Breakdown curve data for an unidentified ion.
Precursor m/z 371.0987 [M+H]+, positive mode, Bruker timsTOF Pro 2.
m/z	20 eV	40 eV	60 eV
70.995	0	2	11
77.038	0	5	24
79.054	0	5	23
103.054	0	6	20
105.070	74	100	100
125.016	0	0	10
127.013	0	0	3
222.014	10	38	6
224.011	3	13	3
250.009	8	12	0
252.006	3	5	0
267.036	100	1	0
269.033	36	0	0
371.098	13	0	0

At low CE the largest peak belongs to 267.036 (C12H12ClN2OS+); by high CE, 105.070 (C8H9+) is largest.
- Peak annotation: 267.036 C12H12ClN2OS+, 250.009 C12H9ClNOS+, 222.014 C11H9ClNS+, 125.016 C7H6Cl+, 105.070 C8H9+, 103.054 C8H7+, 79.054 C6H7+, 77.038 C6H5+
- Neutral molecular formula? C20H19ClN2OS
- Structure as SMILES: CC(NC(=O)Cc1csc(Cc2cccc(Cl)c2)n1)c1ccccc1
